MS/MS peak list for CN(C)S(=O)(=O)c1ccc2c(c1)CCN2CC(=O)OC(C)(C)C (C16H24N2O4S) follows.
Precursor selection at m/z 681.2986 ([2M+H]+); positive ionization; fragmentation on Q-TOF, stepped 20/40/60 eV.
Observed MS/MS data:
176.072 (517), 192.067 (338), 232.134 (446), 240.034 (173), 248.127 (123), 285.090 (357), 296.095 (826), 341.153 (999)
CCS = 260.6
